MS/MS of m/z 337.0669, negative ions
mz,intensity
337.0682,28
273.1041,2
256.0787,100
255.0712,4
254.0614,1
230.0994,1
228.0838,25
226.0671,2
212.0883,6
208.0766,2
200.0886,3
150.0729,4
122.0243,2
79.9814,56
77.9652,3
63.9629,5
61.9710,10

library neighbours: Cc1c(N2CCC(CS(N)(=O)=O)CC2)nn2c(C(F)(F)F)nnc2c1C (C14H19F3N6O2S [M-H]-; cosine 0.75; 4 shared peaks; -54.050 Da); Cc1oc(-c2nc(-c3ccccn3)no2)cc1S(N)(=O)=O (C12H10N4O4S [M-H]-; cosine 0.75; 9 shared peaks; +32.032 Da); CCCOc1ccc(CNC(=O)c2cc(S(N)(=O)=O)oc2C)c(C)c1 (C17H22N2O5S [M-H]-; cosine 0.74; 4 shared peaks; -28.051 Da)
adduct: [M-H]-
neutral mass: 338.0737
candidate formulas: C15H15FN2O4S (+1.5 ppm), C16H16FO5P (+6.6 ppm), C9H15ClF4N4O3 (-8.0 ppm); 107 CHNOPSFCl formulas within 10 ppm
formula: C15H15FN2O4S
fragments: 256.0787 C15H11FNO2-; 228.0838 C14H11FNO-; 212.0883 C14H11FN-; 79.9814 H2NO2S-; 61.9710 NOS-
groups: amide, sulfonamide, benzene ring, furan, aryl fluoride
smiles: Cc1oc(S(N)(=O)=O)cc1C(=O)Nc1ccc(C2CC2)c(F)c1
name: N-(4-cyclopropyl-3-fluorophenyl)-2-methyl-5-sulfamoylfuran-3-carboxamide
instrument: Bruker timsTOF Pro 2
collision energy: 20/40/60 eV combined
ccs: 183.9
